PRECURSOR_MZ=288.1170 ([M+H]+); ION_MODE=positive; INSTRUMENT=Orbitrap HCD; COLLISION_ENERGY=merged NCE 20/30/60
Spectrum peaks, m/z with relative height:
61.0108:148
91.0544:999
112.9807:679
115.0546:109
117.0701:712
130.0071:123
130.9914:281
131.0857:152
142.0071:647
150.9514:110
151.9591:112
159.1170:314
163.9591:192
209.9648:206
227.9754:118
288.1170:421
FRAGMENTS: 117.0701 C9H9+; 112.9807 C3HN2OS+; 91.0544 C7H7+
FORMULA: C15H17N3OS
GROUPS: amide; benzene ring; pyrrolidine
SMILES: O=C(c1cnsn1)N1CCCC1CCc1ccccc1
